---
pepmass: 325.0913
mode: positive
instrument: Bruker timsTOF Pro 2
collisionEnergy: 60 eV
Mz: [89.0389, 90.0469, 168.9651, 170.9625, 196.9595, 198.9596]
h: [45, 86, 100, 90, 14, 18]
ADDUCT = [M+H]+
FORMULA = C15H21BrN2O
SMILES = C1CCC(CNC)CN1C(=O)c1cccc(Br)c1C
